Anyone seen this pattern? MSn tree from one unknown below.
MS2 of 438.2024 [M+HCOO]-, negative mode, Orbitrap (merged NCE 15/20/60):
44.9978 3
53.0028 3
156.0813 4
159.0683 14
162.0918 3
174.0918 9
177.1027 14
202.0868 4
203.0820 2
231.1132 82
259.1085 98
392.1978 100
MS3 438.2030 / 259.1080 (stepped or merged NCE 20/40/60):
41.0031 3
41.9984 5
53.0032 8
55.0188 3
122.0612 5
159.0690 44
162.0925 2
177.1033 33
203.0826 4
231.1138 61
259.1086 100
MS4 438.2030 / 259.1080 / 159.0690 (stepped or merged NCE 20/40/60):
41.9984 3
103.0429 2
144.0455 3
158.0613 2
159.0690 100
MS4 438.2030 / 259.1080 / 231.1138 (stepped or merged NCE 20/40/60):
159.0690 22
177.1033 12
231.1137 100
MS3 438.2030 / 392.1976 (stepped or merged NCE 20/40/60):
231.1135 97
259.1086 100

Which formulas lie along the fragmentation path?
C24H28N3O5-, minus C10H13NO2 gives C14H15N2O3-, minus C4H6NO2 gives C10H9NO-
C24H28N3O5-, minus C10H13NO2 gives C14H15N2O3-, minus CO gives C13H15N2O2-
C24H28N3O5-, minus CH2O2 gives C23H26N3O3-
Q: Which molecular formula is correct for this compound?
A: C23H27N3O3
Q: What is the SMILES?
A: CCc1ccccc1N1CC(C(=O)Nc2ccc(CC(=O)N(C)C)cc2)CC1=O
